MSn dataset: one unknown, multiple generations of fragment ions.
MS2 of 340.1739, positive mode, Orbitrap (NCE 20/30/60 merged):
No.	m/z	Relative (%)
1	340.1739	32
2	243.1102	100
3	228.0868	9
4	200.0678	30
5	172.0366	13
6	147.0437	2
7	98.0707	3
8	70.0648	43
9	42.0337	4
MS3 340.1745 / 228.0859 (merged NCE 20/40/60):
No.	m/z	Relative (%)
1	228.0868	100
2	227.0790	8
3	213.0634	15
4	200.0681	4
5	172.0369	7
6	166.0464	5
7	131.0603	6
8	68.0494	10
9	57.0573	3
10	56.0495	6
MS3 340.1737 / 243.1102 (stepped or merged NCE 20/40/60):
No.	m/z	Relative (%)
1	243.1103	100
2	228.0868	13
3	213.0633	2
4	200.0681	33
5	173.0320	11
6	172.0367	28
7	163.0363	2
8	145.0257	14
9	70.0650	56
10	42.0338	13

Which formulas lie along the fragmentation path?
C16H21F3N5+, minus C5H10N3 gives C11H11F3N2+
C16H21F3N5+, minus C4H7N3 gives C12H14F3N2+
Adduct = [M+H]+
Formula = C16H20F3N5
Smiles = Cc1nnc(CN2CCN(c3cccc(C(F)(F)F)c3)CC2)n1C
Name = 1-[(4,5-dimethyl-4H-1,2,4-triazol-3-yl)methyl]-4-[3-(trifluoromethyl)phenyl]piperazine
